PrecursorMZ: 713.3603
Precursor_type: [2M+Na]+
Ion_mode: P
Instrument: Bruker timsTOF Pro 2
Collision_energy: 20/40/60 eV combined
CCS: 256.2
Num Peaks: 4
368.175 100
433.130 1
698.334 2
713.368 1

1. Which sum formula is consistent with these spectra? C19H24FN3O2
2. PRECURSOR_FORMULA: C38H48F2N6NaO4+
